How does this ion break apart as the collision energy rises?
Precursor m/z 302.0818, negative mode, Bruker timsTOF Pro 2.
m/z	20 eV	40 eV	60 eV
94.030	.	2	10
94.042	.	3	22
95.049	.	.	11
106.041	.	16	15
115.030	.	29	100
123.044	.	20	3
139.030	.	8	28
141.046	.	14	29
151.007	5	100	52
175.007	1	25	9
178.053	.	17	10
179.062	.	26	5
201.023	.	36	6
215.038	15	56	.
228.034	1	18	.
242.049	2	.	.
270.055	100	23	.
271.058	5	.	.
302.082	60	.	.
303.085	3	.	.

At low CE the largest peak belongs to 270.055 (C13H9ClN5-); by high CE, 115.030 (C7H3N2-) is largest.
1. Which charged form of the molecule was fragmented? [M-H]-
2. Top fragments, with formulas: 270.055 C13H9ClN5-; 228.034 C12H7ClN3-; 215.038 C12H8ClN2-; 201.023 C11H6ClN2-; 179.062 C12H7N2-; 175.007 C9H4ClN2-; 151.007 C7H4ClN2-; 141.046 C9H5N2-
3. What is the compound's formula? C14H14ClN5O
4. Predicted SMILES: COC1CN(c2ccc(C#N)c(Cl)c2)CC1c1c[nH]nn1
5. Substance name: 2-chloro-4-[(3S,4S)-3-methoxy-4-(1H-1,2,3-triazol-4-yl)pyrrolidin-1-yl]benzonitrile
